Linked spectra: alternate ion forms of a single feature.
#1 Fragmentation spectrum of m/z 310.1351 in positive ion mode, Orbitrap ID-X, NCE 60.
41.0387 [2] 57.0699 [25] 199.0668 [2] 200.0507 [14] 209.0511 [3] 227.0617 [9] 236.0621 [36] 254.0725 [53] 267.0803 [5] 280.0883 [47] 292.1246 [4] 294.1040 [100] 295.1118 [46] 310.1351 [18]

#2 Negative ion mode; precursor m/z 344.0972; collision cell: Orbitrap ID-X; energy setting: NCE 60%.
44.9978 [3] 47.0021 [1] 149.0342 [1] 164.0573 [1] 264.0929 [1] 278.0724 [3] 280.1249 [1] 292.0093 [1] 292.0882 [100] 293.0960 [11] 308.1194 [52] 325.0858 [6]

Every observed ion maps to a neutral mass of 309.1278 from 310.1351 as [M+H]+; 309.1278 from 344.0972 as [M+Cl]-.
Molecular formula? C18H16FN3O. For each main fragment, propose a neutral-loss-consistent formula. from the [M+Cl]- precursor, 308.1194 C18H15FN3O-, 293.0960 C17H12FN3O-, 292.0882 C17H11FN3O-, 278.0724 C16H9FN3O-. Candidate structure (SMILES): CC(C)(C)c1nc2c3cc[nH]c(=O)c3c3cc(F)ccc3c2[nH]1. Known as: Pyridone 6.
